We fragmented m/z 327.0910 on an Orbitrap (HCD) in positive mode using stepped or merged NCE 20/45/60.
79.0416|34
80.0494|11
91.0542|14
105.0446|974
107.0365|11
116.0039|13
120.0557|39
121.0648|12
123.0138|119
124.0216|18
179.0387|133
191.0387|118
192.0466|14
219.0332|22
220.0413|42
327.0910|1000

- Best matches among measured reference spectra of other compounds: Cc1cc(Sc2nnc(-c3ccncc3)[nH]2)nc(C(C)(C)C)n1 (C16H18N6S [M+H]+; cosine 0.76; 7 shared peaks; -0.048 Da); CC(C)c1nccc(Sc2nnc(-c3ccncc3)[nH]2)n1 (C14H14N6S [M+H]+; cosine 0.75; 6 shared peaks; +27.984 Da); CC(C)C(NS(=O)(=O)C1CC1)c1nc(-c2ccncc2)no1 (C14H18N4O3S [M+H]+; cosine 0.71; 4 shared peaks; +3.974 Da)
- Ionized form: [M+H-H2O]+
- Which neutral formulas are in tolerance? C16H16N4O3S (-0.1 ppm), C14H10F2N8O (-0.8 ppm), C24H12N2O (-2.0 ppm), C11H23Cl2N4O2P (+2.1 ppm), C17H17N2O4P (+4.9 ppm); 46 CHNOPSFCl formulas within 5 ppm
- Formula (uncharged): C16H16N4O3S
- Write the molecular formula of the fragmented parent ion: C16H15N4O2S+
- Neutral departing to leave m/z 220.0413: C7H7O
- Compound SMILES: Cc1cccc(OCC(=O)NC(=S)NNC(=O)c2ccncc2)c1
